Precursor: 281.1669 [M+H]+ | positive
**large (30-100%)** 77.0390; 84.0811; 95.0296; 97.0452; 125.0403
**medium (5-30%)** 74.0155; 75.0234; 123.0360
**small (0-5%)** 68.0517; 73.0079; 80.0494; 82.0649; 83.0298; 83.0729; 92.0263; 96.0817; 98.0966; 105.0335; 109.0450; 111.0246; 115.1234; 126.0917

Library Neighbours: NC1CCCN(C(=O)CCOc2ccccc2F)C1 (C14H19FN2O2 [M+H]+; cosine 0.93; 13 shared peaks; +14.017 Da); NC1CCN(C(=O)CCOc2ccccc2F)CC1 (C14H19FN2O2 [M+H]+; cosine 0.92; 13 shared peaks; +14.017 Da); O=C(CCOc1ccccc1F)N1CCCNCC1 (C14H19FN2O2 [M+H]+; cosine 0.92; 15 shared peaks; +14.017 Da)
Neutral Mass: 280.1587
Candidate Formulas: C14H26ClFO2 (-3.3 ppm), C15H21FN2O2 (+3.3 ppm), C8H18F2N8O (+8.8 ppm); 14 CHNOPSFCl formulas within 10 ppm
Formula: C15H21FN2O2
Precursor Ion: C15H22FN2O2+
Fragments: 97.0452 C6H6F+; 95.0296 C6H4F+; 77.0390 C6H5+
Diagnostic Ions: 109.0450 = fluorobenzyl; 77.0390 = phenyl
Rdbe: 6
Smiles: CNCC1CCN(C(=O)CCOc2ccccc2F)C1
Name: 3-(2-fluorophenoxy)-1-{3-[(methylamino)methyl]pyrrolidin-1-yl}propan-1-one
Instrument: Bruker timsTOF Pro 2
Collision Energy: 60 eV
Ccs: 157.4
